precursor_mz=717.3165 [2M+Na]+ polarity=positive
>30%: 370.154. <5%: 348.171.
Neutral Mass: 347.1634
Formula: C21H21N3O2
Instrument: Bruker timsTOF Pro 2
Collision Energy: 40 eV
Ccs: 273.0
